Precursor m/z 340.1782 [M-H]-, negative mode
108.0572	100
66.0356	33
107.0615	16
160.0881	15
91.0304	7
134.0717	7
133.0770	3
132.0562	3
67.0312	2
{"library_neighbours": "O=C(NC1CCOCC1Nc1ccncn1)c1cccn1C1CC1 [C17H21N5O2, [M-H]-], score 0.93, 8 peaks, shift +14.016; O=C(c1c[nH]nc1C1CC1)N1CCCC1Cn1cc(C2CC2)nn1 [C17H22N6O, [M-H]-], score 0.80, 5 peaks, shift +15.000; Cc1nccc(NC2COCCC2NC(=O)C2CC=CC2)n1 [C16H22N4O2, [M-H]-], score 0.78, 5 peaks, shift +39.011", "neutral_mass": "341.1852", "formula": "C18H23N5O2", "fragments": "108.0572 C5H6N3-, 107.0615 C6H7N2-, 66.0356 C4H4N-", "smiles": "Cc1nccc(NC2COCCC2NC(=O)c2cccn2C2CC2)n1", "instrument": "Bruker timsTOF Pro 2", "collision_energy": "60 eV", "ccs": "185.9"}
